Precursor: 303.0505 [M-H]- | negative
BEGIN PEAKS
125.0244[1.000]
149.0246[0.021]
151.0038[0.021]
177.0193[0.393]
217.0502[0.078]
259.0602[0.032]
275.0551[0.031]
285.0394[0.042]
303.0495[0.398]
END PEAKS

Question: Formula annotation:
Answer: C15H12O7
Question: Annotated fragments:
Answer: 285.0394 C15H9O6-; 275.0551 C14H11O6-; 259.0602 C14H11O5-; 217.0502 C12H9O4-; 177.0193 C9H5O4-; 125.0244 C6H5O3-
Question: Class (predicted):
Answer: Flavonoids / Flavans
Question: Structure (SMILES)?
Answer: O=C1c2c(O)cc(O)cc2OC(c2c(O)cccc2O)C1O
Question: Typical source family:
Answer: Lamiaceae
Question: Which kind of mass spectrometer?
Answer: Orbitrap ID-X
Question: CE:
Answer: NCE 20
